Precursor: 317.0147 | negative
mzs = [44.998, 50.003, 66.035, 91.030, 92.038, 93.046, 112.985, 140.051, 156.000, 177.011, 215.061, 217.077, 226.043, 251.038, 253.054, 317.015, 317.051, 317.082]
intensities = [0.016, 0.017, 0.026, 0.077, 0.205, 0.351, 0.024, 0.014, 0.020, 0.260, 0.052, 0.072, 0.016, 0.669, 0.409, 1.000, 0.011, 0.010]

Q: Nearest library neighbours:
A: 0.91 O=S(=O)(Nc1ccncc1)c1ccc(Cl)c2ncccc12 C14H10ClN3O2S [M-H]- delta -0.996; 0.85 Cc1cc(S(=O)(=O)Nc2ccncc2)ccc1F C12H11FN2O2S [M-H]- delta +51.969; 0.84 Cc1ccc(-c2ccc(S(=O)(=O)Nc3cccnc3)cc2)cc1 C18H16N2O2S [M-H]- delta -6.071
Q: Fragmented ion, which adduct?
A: [M-H]-
Q: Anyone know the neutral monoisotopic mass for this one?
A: 318.0230
Q: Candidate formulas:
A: C10H11ClF4N2OS (+0.9 ppm), C15H11ClN2O2S (-3.1 ppm), C13H5ClF2N6 (-3.9 ppm); 44 CHNOPSFCl formulas within 5 ppm
Q: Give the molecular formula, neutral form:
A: C15H11ClN2O2S
Q: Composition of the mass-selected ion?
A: C15H10ClN2O2S-
Q: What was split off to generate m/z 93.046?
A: C10H5ClO2S
Q: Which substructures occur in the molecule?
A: sulfonamide, benzene ring, pyridine, aryl chloride
Q: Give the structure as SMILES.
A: O=S(=O)(Nc1cccnc1)c1ccc(Cl)c2ccccc12
Q: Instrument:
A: Orbitrap ID-X, MSn scans merged into one pseudo-MS2
Q: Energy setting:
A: NCE 20/40/45/60 merged
